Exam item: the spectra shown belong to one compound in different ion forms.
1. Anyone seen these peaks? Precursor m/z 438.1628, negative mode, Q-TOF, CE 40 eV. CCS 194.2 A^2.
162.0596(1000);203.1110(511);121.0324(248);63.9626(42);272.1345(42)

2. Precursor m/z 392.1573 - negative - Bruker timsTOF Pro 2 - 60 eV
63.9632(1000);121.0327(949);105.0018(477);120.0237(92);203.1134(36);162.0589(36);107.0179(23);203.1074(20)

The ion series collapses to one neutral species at 393.1646 from 438.1628 as [M+HCOO]-; 393.1646 from 392.1573 as [M-H]-.
{"formula": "C17H31NO5S2", "fragments": "from the [M+HCOO]- precursor, 203.1110 C10H19O2S-, 162.0596 C6H12NO2S-, 121.0324 C4H9O2S-, 63.9626 O2S-", "smiles": "CC(C)C(C(=O)N1CCC(C)S(=O)(=O)CC1)S(=O)(=O)C1CCCCC1", "name": "4-[2-(cyclohexanesulfonyl)-3-methylbutanoyl]-7-methyl-1lambda6,4-thiazepane-1,1-dione"}
